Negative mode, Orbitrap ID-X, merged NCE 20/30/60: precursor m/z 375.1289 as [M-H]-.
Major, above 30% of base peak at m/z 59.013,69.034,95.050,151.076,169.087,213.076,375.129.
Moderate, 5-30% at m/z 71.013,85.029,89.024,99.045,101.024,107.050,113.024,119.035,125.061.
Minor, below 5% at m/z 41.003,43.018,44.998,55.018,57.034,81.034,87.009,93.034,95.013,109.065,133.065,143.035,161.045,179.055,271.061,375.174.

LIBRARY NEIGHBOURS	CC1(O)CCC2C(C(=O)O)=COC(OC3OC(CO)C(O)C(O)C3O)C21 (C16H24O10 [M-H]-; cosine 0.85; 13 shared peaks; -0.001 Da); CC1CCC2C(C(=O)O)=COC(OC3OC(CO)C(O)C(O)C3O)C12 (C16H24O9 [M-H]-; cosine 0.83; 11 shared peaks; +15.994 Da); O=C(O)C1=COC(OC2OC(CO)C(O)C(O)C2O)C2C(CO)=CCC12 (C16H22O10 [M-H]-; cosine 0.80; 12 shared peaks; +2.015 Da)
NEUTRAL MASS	376.1369
FORMULA	C16H24O10
FRAGMENTS	213.076 C10H13O5-, 169.087 C9H13O3-, 59.013 C2H3O2-
NP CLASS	Terpenoids; Monoterpenoids; Iridoids monoterpenoids
GROUPS	carboxylic acid, alcohol, glycoside
SMILES	CC1C(O)CC2C(C(=O)O)=COC(OC3OC(CO)C(O)C(O)C3O)C21
NAME	8-Epiloganic acid
